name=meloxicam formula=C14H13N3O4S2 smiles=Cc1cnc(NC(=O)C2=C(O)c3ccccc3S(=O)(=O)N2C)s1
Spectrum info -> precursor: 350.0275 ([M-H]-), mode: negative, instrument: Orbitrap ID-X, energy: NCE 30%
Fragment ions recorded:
146.0603 / 1.000, 113.0172 / 0.294, 286.0645 / 0.155, 192.0115 / 0.114, 210.0220 / 0.111, 131.0369 / 0.101, 252.0768 / 0.052
